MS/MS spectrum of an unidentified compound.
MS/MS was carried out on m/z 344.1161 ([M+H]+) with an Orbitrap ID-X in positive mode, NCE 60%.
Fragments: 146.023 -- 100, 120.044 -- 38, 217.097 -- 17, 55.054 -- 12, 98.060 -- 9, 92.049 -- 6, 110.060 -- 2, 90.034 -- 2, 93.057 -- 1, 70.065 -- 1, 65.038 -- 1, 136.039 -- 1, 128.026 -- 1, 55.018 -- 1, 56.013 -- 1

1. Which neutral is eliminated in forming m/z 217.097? C6H6ClN
2. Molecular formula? C18H18ClN3O2
3. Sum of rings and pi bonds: 11
4. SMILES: O=C(Nc1ccc(C(=O)N2CCCC2)cc1)Nc1cccc(Cl)c1
